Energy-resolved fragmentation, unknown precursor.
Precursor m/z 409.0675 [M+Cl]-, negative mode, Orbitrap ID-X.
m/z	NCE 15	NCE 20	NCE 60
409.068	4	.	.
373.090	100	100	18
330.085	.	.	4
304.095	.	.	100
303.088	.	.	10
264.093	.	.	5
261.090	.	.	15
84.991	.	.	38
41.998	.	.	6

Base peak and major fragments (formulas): 373.090 C18H12F3N4O2-; 84.991 CF3O-. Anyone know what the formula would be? C18H13F3N4O2. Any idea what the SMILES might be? NC(=O)c1cccc(-c2cc(Nc3ccc(OC(F)(F)F)cc3)ncn2)c1. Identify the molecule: GNF-2.
